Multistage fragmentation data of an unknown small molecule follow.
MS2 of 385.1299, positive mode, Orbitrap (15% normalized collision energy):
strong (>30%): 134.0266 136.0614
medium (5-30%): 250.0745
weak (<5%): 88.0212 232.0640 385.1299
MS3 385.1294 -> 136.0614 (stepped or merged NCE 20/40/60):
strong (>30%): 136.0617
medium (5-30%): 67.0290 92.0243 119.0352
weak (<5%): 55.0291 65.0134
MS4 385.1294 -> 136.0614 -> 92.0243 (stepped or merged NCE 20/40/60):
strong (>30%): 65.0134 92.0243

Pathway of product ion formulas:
C14H21N6O5S+ -(C9H15NO5S)-> C5H6N5+ -(CH4N2)-> C4H2N3+
adduct	[M+H]+
formula	C14H20N6O5S
class	5-deoxy-5-thionucleosides
name	S-adenosylhomocysteine
smiles	Nc1ncnc2c1ncn2C1OC(CSCCC(N)C(=O)O)C(O)C1O
main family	Hominidae
